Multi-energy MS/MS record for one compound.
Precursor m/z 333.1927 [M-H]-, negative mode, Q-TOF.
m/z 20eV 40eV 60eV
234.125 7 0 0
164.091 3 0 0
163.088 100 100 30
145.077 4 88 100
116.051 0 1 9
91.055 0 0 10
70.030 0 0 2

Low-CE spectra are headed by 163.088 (C9H11N2O-); high-CE spectra are headed by 145.077 (C9H9N2-).
{"formula": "C17H26N4O3", "name": "3-({2-[(tert-butylcarbamoyl)amino]-2-oxoethyl}(3-methylphenyl)amino)propanamide", "smiles": "Cc1cccc(N(CCC(N)=O)CC(=O)NC(=O)NC(C)(C)C)c1"}
